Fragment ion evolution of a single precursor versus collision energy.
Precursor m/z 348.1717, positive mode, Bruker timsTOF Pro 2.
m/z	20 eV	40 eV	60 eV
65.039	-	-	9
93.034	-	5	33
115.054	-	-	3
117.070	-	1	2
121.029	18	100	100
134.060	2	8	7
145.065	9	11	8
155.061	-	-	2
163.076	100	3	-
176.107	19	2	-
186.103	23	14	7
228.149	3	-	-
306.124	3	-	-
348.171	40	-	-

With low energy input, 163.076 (C10H11O2+) is the prominent product ion; with high energy input, 121.029 (C7H5O2+) is.
Adduct	[M+H]+
Formula	C21H21N3O2
Smiles	C(C)(C)Oc1ccccc1C(=O)N(C)c1ccc(-c2ccccc2)nn1
